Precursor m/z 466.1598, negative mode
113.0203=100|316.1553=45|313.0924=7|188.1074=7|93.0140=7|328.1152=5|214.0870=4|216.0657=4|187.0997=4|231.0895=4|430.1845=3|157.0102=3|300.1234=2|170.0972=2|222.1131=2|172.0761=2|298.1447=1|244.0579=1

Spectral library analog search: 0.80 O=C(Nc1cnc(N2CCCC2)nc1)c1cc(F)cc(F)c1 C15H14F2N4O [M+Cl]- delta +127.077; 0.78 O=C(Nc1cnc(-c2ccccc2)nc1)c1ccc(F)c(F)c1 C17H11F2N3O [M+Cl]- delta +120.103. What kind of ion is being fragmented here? [M+Cl]-. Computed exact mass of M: 431.1908. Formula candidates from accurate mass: C24H27F2NO4 (-1.0 ppm), C14H29Cl2F2N9 (+3.0 ppm), C15H26F5N7S (+3.1 ppm), C18H31FN5O2PS (-3.7 ppm); 65 CHNOPSFCl formulas within 5 ppm. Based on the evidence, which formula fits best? C24H27F2NO4. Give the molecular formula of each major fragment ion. 316.1553 C18H22NO4-; 313.0924 C18H13F2NO2-; 188.1074 C12H14NO-; 113.0203 C6H3F2-; 93.0140 C6H2F-. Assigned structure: CC1=C(C(=O)OCC2CCCO2)C(c2ccc(F)c(F)c2)C2=C(CC(C)(C)CC2=O)N1. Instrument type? Orbitrap ID-X. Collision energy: NCE 60.
